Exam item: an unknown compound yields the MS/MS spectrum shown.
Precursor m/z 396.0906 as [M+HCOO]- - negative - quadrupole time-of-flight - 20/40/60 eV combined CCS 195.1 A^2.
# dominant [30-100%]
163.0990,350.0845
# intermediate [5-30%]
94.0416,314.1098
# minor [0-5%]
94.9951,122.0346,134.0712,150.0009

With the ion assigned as [M+HCOO]-, the free molecule has mass 396.0906 - 44.9982 = 351.0924.
Mass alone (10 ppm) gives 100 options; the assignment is C15H18ClN5OS, error +1.0 ppm, RDBE 9.
Subformula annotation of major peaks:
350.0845 C15H17ClN5OS-, loss of formic acid from the adduct (CH2O2)
314.1098 C15H16N5OS-, loss of CH3ClO2
163.0990 C8H11N4-, loss of C8H8ClNO3S
94.0416 C4H4N3-, loss of C12H15ClN2O3S
Structural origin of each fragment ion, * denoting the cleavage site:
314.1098 *c1ccc(CCNC(=O)N2CCN(c3cnccn3)CC2)s1
163.0990 *N1CCN(c2cnccn2)CC1
94.0416 *N(*)c1cnccn1
Conclusion: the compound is O=C(NCCc1ccc(Cl)s1)N1CCN(c2cnccn2)CC1, formula C15H18ClN5OS.
